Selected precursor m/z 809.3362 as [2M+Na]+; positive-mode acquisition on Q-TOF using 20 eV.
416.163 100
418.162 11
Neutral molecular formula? C19H25ClFN5O.
